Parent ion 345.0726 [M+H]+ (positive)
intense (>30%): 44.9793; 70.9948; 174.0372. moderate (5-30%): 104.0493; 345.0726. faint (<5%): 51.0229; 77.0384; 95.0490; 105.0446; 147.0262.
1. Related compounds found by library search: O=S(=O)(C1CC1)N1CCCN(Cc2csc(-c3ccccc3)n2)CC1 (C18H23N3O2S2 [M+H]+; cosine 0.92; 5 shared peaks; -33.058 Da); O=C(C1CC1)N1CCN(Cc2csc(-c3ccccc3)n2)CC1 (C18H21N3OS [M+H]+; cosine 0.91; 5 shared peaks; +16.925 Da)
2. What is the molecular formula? C17H16N2O2S2
3. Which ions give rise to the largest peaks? 174.0372 C10H8NS+; 77.0384 C6H5+
4. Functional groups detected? sulfonamide; benzene ring; thiazole
5. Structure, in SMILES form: Cc1ccc(S(=O)(=O)NCc2csc(-c3ccccc3)n2)cc1
6. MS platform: Orbitrap ID-X, MSn scans merged into one pseudo-MS2
7. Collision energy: merged NCE 20/30/40/60
